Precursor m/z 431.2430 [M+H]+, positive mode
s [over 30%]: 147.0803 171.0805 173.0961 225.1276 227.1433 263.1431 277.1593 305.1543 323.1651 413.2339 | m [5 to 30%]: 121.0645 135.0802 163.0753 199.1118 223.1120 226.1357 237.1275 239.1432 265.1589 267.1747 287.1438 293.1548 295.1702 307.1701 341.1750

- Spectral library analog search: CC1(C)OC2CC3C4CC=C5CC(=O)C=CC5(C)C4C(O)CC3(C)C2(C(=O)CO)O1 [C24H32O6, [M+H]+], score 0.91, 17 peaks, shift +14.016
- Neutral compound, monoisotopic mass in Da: 430.2355
- Candidate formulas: C25H34O6 (+0.4 ppm), C18H40ClN2O5P (-1.4 ppm), C16H28F2N10O2 (-1.8 ppm); 51 CHNOPSFCl formulas within 5 ppm
- Best-fit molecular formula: C25H34O6
- Which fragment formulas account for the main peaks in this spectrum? 323.1651 C21H23O3+, 173.0961 C12H13O+, 147.0803 C10H11O+
- Chemical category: Steroids and steroid derivatives / Hydroxysteroids
- Please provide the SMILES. CCCC1OC2CC3C4CCC5=CC(=O)C=CC5(C)C4C(O)CC3(C)C2(C(=O)CO)O1
- What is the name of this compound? budesonide
- Instrument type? Orbitrap ID-X
- CE: NCE 20%
